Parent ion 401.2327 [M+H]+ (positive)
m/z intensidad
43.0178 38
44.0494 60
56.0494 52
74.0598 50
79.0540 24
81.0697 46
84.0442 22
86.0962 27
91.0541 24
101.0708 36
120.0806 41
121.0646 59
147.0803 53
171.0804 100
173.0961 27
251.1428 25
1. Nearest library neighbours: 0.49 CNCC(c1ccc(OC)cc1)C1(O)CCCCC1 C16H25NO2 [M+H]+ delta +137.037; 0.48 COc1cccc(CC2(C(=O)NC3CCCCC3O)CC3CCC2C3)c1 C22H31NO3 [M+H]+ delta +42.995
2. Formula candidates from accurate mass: C24H32O5 (+1.1 ppm), C12H33ClN10OS (+1.5 ppm), C17H29F5N4O (-1.8 ppm), C14H30F2N6O5 (+2.1 ppm), C12H27F3N10O2 (-4.1 ppm); 34 CHNOPSFCl formulas within 5 ppm
3. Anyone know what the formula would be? C24H32O5
4. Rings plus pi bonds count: 9
5. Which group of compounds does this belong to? Pregnane steroids
6. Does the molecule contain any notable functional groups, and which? ester; ketone; alcohol; steroid-type tetracycle
7. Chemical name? deprodone propionate
8. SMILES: CCC(=O)OC1(C(C)=O)CCC2C3CCC4=CC(=O)C=CC4(C)C3C(O)CC21C
9. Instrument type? Orbitrap ID-X
10. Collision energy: NCE 60%
